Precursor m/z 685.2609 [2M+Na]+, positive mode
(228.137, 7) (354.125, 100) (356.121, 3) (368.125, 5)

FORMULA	C17H21N3O2S
RDBE	9
INSTRUMENT	Bruker timsTOF Pro 2
COLLISION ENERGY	20/40/60 eV combined
CCS	266.2
